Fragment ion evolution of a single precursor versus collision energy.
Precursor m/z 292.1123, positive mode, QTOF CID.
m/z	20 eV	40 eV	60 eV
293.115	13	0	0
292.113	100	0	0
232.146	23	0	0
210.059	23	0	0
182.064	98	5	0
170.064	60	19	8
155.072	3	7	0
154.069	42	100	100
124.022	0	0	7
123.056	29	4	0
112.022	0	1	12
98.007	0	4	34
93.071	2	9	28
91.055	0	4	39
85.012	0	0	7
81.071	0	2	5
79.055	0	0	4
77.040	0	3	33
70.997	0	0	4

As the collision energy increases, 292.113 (C14H18N3O2S+) gives way to 154.069 (C8H12NS+) as the dominant ion.
{"adduct": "[M+H]+", "fragments": "182.064 C9H12NOS+, 170.064 C8H12NOS+, 154.069 C8H12NS+, 123.056 C6H7N2O+, 112.022 C5H6NS+, 98.007 C4H4NS+", "formula": "C14H17N3O2S", "smiles": "O=c1sc2c(n1Cc1nc(C3CC3)no1)CCCCC2"}
